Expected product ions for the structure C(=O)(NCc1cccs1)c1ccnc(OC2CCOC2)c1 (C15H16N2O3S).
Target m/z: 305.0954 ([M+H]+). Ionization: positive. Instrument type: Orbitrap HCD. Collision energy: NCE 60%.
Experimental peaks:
major, over 30%: m/z 97.0104
moderate, 5 to 30%: m/z 71.0488 151.0501 122.0235 139.0501
minor, up to 5%: m/z 94.0285 43.0541 41.0384 96.0442 95.0363
